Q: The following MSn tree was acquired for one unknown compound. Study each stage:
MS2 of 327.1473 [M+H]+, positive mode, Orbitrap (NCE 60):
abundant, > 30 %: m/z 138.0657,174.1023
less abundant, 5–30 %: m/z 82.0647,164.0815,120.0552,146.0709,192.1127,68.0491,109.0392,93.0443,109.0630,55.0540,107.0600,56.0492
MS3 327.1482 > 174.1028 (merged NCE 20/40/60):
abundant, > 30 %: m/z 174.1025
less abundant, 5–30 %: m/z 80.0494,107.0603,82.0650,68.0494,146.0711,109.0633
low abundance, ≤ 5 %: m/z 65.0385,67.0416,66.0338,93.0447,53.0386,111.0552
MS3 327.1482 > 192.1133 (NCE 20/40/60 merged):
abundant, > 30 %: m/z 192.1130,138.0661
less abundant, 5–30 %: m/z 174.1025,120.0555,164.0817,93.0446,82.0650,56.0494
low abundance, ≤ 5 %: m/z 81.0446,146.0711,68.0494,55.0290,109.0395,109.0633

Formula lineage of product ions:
C14H23N4O3S+ -(C4H11NO3S)-> C10H12N3+
C14H23N4O3S+ -(C4H9NO2S)-> C10H14N3O+
{"formula": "C14H22N4O3S", "smiles": "O=S(=O)(C1CCN(c2nccc(CO)n2)CC1)N1CCCC1", "name": "{2-[4-(pyrrolidine-1-sulfonyl)piperidin-1-yl]pyrimidin-4-yl}methanol"}
